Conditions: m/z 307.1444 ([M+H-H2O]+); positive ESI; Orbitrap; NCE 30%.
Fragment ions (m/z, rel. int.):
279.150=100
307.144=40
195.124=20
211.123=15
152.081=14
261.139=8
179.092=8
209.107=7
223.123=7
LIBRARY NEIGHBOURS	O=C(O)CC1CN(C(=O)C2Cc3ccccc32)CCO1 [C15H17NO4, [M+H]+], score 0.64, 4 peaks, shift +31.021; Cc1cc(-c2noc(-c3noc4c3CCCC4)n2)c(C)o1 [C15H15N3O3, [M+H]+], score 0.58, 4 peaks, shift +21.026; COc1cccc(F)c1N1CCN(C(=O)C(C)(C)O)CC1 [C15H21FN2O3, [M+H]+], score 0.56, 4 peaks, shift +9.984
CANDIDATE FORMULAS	C19H20N2O3 (+0.9 ppm), C12H20N8OS (-1.2 ppm), C9H21FN8O2S (-4.7 ppm), C14H20F4N2O2 (+4.9 ppm); 23 CHNOPSFCl formulas within 5 ppm
FORMULA	C19H20N2O3
FRAGMENTS	279.150 C18H19N2O+, 261.139 C18H17N2+, 223.123 C15H15N2+, 211.123 C14H15N2+, 209.107 C14H13N2+
SMILES	CCn1c2ccccc2c2cc(NC(=O)CCCC(=O)O)ccc21
